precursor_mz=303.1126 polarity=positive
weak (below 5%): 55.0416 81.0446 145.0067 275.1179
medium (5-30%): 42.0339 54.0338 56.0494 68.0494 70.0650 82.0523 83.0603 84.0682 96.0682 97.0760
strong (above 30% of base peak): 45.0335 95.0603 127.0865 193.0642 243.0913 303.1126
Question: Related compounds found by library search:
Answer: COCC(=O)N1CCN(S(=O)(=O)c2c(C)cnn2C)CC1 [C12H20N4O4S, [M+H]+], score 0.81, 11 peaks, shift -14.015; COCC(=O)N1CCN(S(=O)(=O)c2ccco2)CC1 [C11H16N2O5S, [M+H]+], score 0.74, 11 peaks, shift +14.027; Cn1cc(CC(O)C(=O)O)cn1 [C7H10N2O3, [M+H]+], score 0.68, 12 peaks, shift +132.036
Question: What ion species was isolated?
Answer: [M+H]+
Question: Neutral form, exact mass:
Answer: 302.1049
Question: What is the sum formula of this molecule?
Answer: C11H18N4O4S
Question: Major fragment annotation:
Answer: 243.0913 C9H15N4O2S+, 193.0642 C6H13N2O3S+, 95.0603 C5H7N2+
Question: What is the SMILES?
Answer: c1(S(=O)(=O)N2CCN(C(=O)COC)CC2)cn(C)cn1
Question: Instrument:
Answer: Orbitrap ID-X, MSn scans merged into one pseudo-MS2
Question: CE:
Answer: NCE 20/30/40/60 merged
